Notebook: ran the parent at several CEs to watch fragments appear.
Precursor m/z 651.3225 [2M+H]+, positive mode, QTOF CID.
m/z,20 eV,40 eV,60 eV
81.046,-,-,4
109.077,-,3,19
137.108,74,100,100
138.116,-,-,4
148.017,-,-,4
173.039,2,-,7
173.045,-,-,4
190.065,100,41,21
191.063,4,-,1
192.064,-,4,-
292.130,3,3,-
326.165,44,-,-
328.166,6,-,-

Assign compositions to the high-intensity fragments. 137.108 C8H13N2+; 109.077 C6H9N2+. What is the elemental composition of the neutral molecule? C14H23N5O2S. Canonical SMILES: c1c(S(=O)(=O)NC(CC)c2cnn(CC)c2)ncn1C(C)C.
